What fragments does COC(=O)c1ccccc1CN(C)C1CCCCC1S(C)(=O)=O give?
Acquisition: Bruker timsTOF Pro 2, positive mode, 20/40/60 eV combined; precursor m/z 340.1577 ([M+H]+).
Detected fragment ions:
MAJOR, >30% | 149.0604 [C9H9O2+] / 340.1589 [C17H26NO4S+] / 91.0550 [C7H7+] / 119.0497 [C8H7O+]
MODERATE, 5-30% | 148.0763 [C9H10NO+]
MINOR, <5% | 132.0449 [C8H6NO+] / 190.0903 [C8H16NO2S+] / 164.0713 [C9H10NO2+] / 81.0706 [C6H9+]
